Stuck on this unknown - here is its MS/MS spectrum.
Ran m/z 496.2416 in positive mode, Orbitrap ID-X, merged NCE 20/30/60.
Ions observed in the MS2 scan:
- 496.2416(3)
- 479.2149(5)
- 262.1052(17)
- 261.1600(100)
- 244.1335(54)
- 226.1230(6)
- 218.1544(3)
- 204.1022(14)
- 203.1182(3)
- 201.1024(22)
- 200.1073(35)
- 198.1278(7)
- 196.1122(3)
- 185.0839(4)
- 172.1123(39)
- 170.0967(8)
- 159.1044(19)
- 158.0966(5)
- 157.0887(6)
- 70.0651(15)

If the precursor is [M+H]+, then M = 496.2416 - 1.0073 = 495.2343 Da.
108 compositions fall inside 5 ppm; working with C25H32F3N3O4 (-0.3 ppm; RDBE 10).
So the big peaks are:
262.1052 C12H15F3NO2+, loss of C13H18N2O2
261.1600 C15H21N2O2+, loss of C10H12F3NO2
244.1335 C15H18NO2+, loss of C10H15F3N2O2
201.1024 C12H13N2O+, loss of C13H20F3NO3
200.1073 C13H14NO+, loss of C12H19F3N2O3
172.1123 C12H14N+, loss of C13H19F3N2O4
159.1044 C11H13N+, loss of C14H20F3N2O4
Likely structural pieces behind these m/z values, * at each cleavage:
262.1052 *C(C)NCCOc1ccccc1OCC(F)(F)F
261.1600 *C(C)Cc1cc2c(c(C(N)=O)c1)N(CCCO)CC2
244.1335 *C(=O)c1cc(CC(*)C)cc2c1N(CCCO)CC2
Compound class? Organoheterocyclic compounds > Indoles and derivatives > Indolecarboxylic acids and derivatives
Answer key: Silodosin (C25H32F3N3O4); SMILES C(CO)CN1CCc2cc(CC(C)NCCOc3ccccc3OCC(F)(F)F)cc(C(N)=O)c21
